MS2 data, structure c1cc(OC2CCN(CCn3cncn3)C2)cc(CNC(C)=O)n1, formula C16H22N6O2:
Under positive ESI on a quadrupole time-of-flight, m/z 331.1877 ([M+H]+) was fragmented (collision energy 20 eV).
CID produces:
96.0812 19 C6H10N+
165.1140 100 C8H13N4+
167.0820 22 C8H11N2O2+
331.1881 58 C16H23N6O2+
Collision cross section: 171.2
